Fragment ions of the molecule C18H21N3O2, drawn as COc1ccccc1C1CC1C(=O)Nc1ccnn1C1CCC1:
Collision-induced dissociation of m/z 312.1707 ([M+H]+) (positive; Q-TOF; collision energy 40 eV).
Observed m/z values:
84.057 = 29 C3H6N3+, 91.055 = 26 C7H7+, 96.057 = 17 C4H6N3+, 110.036 = 8 C4H4N3O+, 115.055 = 12 C9H7+, 117.071 = 10 C9H9+, 122.072 = 14 C6H8N3+, 132.057 = 12 C7H6N3+, 138.103 = 24 C7H12N3+, 144.058 = 11 C8H6N3+, 147.081 = 69 C10H11O+, 150.067 = 10 C7H8N3O+, 157.066 = 11 C11H9O+, 158.073 = 11 C9H8N3+, 160.053 = 100 C8H6N3O+, 175.076 = 34 C11H11O2+
CCS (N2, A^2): 178.2
